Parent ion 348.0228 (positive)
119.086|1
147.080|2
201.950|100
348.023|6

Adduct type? [M+H]+. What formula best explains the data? C16H14BrNO3. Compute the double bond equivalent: 10. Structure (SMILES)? Cc1ccc(C(=O)C(C)OC(=O)c2ccc(Br)cn2)cc1. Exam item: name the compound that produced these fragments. 1-(4-methylphenyl)-1-oxopropan-2-yl 5-bromopyridine-2-carboxylate. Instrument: Orbitrap ID-X. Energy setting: NCE 30%.
